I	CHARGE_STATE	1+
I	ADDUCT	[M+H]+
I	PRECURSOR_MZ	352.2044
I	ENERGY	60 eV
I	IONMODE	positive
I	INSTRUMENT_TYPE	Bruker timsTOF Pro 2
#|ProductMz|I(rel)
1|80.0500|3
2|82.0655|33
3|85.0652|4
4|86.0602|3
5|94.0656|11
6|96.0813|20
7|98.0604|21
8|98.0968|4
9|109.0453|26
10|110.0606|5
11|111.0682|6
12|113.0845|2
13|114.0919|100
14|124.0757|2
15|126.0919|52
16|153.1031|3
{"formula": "C18H26FN3O3", "groups": "amide; methoxy; tertiary amine; benzene ring; pyrrolidine; aryl fluoride", "smiles": "CNC(=O)C1(COC)CCCN1CC(=O)N(C)Cc1ccccc1F"}
